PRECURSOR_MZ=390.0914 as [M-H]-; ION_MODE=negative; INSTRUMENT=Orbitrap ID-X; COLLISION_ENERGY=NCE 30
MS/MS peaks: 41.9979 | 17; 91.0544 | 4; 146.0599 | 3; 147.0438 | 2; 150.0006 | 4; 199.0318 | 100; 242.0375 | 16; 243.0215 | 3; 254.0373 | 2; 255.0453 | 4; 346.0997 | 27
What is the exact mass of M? 391.0991
Note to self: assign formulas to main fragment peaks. 346.0997 C20H16N3OS-, 91.0544 C7H7-, 41.9979 CNO-
m/z 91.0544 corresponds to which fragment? C7H7-
Can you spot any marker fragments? 41.9979 = cyanate
What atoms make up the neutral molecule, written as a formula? C21H17N3O3S
Index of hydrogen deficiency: 15
Which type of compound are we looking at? Organic acids and derivatives > Carboxylic acids and derivatives > Amino acids, peptides, and analogues
Please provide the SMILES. O=C(NC(Cc1ccccc1)C(=O)O)c1ccc2nc(-n3cccc3)sc2c1
